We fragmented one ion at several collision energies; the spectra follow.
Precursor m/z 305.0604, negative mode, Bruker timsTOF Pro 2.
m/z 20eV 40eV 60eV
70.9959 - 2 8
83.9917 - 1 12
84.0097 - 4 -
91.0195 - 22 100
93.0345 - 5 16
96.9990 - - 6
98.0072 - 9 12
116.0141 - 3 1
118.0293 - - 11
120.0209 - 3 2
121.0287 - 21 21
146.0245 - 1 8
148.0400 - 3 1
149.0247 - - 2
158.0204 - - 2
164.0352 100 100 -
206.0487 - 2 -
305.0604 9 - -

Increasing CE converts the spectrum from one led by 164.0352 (C8H6NO3-) to one led by 91.0195 (C6H3O-).
{"adduct": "[M-H]-", "fragments": "164.0352 C8H6NO3-, 121.0287 C7H5O2-, 118.0293 C7H4NO-, 98.0072 C4H4NS-, 93.0345 C6H5O-, 91.0195 C6H3O-, 83.9917 C3H2NS-", "formula": "C14H14N2O4S", "smiles": "c1ncsc1CC(CO)NC(=O)c1ccc2c(c1)OCO2"}
